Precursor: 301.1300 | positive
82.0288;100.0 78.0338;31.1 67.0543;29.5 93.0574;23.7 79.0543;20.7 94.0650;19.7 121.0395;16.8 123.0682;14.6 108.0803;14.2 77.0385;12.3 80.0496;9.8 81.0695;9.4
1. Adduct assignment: [M+H]+
2. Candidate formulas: C15H16N4O3 (+1.6 ppm), C15H16F4N2 (-7.5 ppm), C9H21ClN4O5 (+8.9 ppm); 37 CHNOPSFCl formulas within 10 ppm
3. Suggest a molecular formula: C15H16N4O3
4. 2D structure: n1cc(C(=O)N2CCCC2c2cc(C)no2)ccc1C(N)=O
5. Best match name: 5-[2-(3-methyl-1,2-oxazol-5-yl)pyrrolidine-1-carbonyl]pyridine-2-carboxamide
6. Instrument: Bruker timsTOF Pro 2
7. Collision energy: 60 eV
8. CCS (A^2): 168.6
